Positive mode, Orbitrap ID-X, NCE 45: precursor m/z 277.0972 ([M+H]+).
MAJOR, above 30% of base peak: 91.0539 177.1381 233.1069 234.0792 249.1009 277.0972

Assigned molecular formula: C17H12N2O2
What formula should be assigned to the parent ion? C17H13N2O2+
Major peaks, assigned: 234.0792 C15H10N2O+; 233.1069 C16H13N2+
